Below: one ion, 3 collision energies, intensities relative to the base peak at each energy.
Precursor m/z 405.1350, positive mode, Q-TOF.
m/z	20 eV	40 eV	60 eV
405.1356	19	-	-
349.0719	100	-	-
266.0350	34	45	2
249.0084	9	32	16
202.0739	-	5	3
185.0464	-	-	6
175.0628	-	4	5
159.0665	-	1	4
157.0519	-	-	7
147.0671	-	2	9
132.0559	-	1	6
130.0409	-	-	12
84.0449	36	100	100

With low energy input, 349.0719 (C13H13N6O4S+) is the prominent product ion; with high energy input, 84.0449 (C4H6NO+) is.
Q: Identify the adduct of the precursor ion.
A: [M+H]+
Q: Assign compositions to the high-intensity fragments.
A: 349.0719 C13H13N6O4S+; 249.0084 C9H5N4O3S+; 84.0449 C4H6NO+
Q: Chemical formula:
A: C17H20N6O4S
Q: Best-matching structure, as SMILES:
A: CC(C)(C)N1CC(NC(=O)c2ccc3c(c2)S(=O)(=O)Nc2ncnn2-3)CC1=O
